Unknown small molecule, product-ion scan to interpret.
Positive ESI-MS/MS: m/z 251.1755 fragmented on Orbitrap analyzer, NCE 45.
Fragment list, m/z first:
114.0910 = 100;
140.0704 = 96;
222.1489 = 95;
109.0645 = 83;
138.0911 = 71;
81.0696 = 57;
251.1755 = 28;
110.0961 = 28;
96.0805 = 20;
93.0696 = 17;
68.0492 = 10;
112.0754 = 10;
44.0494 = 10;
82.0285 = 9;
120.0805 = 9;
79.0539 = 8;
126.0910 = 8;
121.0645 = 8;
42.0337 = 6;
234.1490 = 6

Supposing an [M+H]+ ion, M works out to 251.1755 - 1.0073 = 250.1682 Da.
4 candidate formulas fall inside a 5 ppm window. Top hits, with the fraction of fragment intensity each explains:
C14H22N2O2 +0.4 ppm, 85%
C7H22N8S -2.4 ppm, 36%
C9H23ClN6 +3.8 ppm, 2%
C11H23FN2O3 -4.2 ppm, 33%
Since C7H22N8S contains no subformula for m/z 114.0910, and C14H22N2O2 yields C6H12NO+, the latter is preferred.
best_formula=C14H22N2O2 ppm_error=+0.4 rdbe=5
Fragment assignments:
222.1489 C13H20NO2+, loss of CH3N
140.0704 C7H10NO2+, loss of C7H13N
138.0911 C8H12NO+, loss of C6H11NO
114.0910 C6H12NO+, loss of C8H11NO
110.0961 C7H12N+, loss of C7H11NO2
109.0645 C7H9O+, loss of C7H14N2O
81.0696 C6H9+, loss of C8H14N2O2
Explained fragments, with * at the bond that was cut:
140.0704 *C(=O)N1CC2CCC(C1)O2
138.0911 *C(=O)C1CC12CCNCC2
114.0910 *N1CC2CCC(C1)O2
110.0961 *C1CC12CCNCC2
The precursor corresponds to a C14H22N2O2 species with structure O=C(C1CC12CCNCC2)N1CC2CCC(C1)O2.
